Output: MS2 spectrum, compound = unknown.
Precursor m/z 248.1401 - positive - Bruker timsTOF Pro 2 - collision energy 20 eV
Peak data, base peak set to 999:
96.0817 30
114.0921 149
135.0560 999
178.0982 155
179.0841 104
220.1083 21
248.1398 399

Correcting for [M+H]+, the parent compound comes out at 248.1401 - 1.0073 = 247.1328 Da.
Within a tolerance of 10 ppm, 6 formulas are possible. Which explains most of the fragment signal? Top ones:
C13H17N3O2 +3.0 ppm, 100%
C11H22NO3P -3.7 ppm, 32%
C8H18ClN7 +6.5 ppm, 83%
Anyone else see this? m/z 114.0921 fits C6H12NO+ from C13H17N3O2 but nothing from C8H18ClN7.
The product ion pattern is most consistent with C13H17N3O2 (mass error +3.0 ppm, RDBE 7).
The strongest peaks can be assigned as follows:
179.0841 C9H11N2O2+, loss of C4H7N
178.0982 C9H12N3O+, loss of C4H6O
135.0560 C7H7N2O+, loss of C6H11NO
114.0921 C6H12NO+, loss of C7H6N2O
96.0817 C6H10N+, loss of C7H8N2O2
Rough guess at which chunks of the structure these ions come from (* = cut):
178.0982 *CCN(*)C(=O)c1n[nH]c2c1CCC2
135.0560 *C(=O)c1n[nH]c2c1CCC2
114.0921 *N1CCOCC12CC2
Formula C13H17N3O2 - structure [nH]1nc(C(=O)N2CCOCC23CC3)c2c1CCC2.
